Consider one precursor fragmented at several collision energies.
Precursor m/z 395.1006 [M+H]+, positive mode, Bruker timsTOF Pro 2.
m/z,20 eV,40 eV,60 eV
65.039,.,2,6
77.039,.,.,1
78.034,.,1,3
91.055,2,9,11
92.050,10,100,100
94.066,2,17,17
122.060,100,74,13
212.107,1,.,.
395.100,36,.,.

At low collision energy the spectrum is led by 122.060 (C7H8NO+); at high energy, 92.050 (C6H6N+) takes over.
Formula	C20H18N4OS2
Smiles	n1nc(-c2cccs2)n(Cc2ccccc2)c1SCc1cccnc1OC
Name	3-({[4-benzyl-5-(thiophen-2-yl)-4H-1,2,4-triazol-3-yl]sulfanyl}methyl)-2-methoxypyridine
